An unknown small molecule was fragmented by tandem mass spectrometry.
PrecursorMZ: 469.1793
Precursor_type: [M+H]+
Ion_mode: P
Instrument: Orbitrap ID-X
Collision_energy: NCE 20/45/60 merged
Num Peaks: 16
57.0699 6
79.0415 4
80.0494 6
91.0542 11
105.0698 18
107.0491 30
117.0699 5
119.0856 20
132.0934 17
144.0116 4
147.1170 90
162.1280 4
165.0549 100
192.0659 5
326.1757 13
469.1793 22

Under [M+H]+, neutral M equals 469.1793 - 1.0073 = 468.1720 Da.
Accurate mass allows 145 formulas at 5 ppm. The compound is C25H28N2O5S (+0.3 ppm, 13 rings plus double bonds).
Reading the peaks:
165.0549 C9H9O3+, loss of C16H20N2O2S
147.1170 C11H15+, loss of C14H14N2O5S
119.0856 C9H11+, loss of C16H18N2O5S
107.0491 C7H7O+, loss of C18H22N2O4S
105.0698 C8H9+, loss of C17H20N2O5S
Annotated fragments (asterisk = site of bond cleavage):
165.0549 *Cc1cccc(OCC(=O)O)c1
147.1170 *Cc1ccc(C(C)(C)C)cc1
Chemotaxonomic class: Phenoxyacetic acid derivatives
Everything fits Evatanepag, C25H28N2O5S, SMILES CC(C)(C)c1ccc(CN(Cc2cccc(OCC(=O)O)c2)S(=O)(=O)c2cccnc2)cc1.
